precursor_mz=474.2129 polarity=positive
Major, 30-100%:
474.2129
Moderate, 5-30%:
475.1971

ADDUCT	[M+H]+
NEUTRAL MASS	473.2063
CANDIDATE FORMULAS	C24H35ClF2NO2P (-1.2 ppm), C26H27N5O4 (-1.4 ppm), C20H36N5O2PS2 (+1.7 ppm), C20H32ClN5O6 (+3.2 ppm), C15H29F6N5O5 (-3.5 ppm); 96 CHNOPSFCl formulas within 5 ppm
FORMULA	C26H27N5O4
PRECURSOR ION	C26H28N5O4+
INSTRUMENT	Orbitrap ID-X
COLLISION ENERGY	NCE 20%
